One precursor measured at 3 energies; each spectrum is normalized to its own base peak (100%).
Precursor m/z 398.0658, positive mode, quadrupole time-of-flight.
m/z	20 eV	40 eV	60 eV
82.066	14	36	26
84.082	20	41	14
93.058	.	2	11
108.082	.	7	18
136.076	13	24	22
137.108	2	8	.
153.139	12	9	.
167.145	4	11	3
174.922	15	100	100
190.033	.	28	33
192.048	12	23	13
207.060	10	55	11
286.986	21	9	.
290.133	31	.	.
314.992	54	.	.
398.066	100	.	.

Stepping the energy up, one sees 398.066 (C15H21BrN5OS+) lose its lead to 174.922 (C5H4BrS+).
{"adduct": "[M+H]+", "fragments": "314.992 C10H12BrN4OS+, 174.922 C5H4BrS+, 84.082 C5H10N+, 82.066 C5H8N+", "formula": "C15H20BrN5OS", "smiles": "Cc1c(C(=O)N(C)Cc2csc(Br)c2)nnn1C1CCNCC1"}
